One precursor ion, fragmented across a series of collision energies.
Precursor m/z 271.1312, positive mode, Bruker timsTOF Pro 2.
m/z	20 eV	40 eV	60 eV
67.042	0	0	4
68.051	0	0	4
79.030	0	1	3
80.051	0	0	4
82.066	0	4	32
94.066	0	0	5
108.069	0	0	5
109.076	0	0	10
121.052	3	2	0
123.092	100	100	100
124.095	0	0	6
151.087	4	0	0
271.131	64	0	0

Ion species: [M+H]+
Assigned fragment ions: 123.092 C7H11N2+
State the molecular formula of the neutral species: C13H14N6O
In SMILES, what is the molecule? Cc1nn(C)c(C)c1Cc1nc(-c2cnccn2)no1
Name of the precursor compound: 2-{5-[(1,3,5-trimethyl-1H-pyrazol-4-yl)methyl]-1,2,4-oxadiazol-3-yl}pyrazine
